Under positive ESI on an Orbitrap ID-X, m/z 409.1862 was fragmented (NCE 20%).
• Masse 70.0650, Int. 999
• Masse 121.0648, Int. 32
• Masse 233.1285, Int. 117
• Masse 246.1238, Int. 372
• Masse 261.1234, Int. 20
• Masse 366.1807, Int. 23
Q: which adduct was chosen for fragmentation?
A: [M+H]+
Q: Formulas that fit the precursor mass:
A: C16H31F3O6S (-1.0 ppm), C14H29Cl2F3N6 (+1.6 ppm), C22H24N4O4 (-2.0 ppm), C16H29ClF4N2O3 (-3.3 ppm), C15H21F5N8 (-4.9 ppm); 63 CHNOPSFCl formulas within 5 ppm
Q: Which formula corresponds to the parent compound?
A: C22H24N4O4
Q: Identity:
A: 2-[3-(4-METHOXYPHENYL)-1,2,4-OXADIAZOL-5-YL]-N-[(3-METHOXYPHENYL)METHYL]PYRROLIDINE-1-CARBOXAMIDE
Q: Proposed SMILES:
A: COc1ccc(-c2noc(C3CCCN3C(=O)NCc3cccc(OC)c3)n2)cc1
